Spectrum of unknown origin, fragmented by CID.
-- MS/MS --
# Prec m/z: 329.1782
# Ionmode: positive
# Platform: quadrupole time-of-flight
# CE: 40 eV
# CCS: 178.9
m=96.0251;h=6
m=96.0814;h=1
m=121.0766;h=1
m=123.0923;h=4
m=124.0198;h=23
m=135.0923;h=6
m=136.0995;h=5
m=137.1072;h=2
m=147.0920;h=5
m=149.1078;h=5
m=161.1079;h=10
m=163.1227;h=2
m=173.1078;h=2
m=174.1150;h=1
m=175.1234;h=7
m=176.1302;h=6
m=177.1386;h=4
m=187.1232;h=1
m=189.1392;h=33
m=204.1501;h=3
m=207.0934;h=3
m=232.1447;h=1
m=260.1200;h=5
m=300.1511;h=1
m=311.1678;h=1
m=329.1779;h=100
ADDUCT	[M+H]+
NEUTRAL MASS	328.1699
PRECURSOR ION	C18H22FN4O+
FORMULA	C18H21FN4O
SMILES	O=C(c1cncc(F)c1)N1CCCC(c2ncc3n2CCCC3)C1
